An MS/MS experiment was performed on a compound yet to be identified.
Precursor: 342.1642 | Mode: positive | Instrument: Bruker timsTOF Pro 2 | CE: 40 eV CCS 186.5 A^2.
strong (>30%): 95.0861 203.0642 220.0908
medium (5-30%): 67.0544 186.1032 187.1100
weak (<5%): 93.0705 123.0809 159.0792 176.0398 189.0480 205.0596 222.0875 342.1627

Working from [M+H]+: M = 342.1642 - 1.0073 = 341.1569 Da.
A 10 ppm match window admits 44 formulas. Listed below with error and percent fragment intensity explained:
C19H23N3OS +2.2 ppm, 97%
C11H19N9O4 +2.7 ppm, 100%
C9H21F2N9OS +3.3 ppm, 100%
C16H21F2N3O3 +5.4 ppm, 100%
C11H22ClF2N7O +7.9 ppm, 100%
The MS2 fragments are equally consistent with C19H23N3OS and with C11H19N9O4; C19H23N3OS is the formula (+2.2 ppm, RDBE 10).
What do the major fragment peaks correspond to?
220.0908 C11H14N3S+, loss of C8H10O
203.0642 C11H11N2S+, loss of C8H13NO
123.0809 C8H11O+, loss of C11H13N3S
95.0861 C7H11+, loss of C12H13N3OS
67.0544 C5H7+, loss of C14H17N3OS
Our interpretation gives N-{3-[4-(pyridin-4-yl)-1,3-thiazol-2-yl]propyl}bicyclo[2.2.1]heptane-2-carboxamide (C19H23N3OS): O=C(NCCCc1nc(-c2ccncc2)cs1)C1CC2CCC1C2
